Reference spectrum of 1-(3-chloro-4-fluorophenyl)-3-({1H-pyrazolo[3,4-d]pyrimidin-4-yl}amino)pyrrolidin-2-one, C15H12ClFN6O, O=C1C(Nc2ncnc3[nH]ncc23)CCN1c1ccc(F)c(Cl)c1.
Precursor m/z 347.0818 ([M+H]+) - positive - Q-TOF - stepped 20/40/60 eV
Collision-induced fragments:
m/z	Intensity	assignment
80.050	0.022
109.051	0.021
119.036	0.022	C5H3N4+
121.051	0.065	C5H5N4+
128.990	0.029	C6H3ClF+
135.067	0.237
136.065	0.059
148.056	0.050	C9H7FN+
149.064	0.029	C9H8FN+
156.001	0.048	C7H4ClFN+
158.017	0.281	C7H6ClFN+
162.078	1.000	C7H8N5+
184.033	0.027	C9H8ClFN+
347.082	0.859	C15H13ClFN6O+
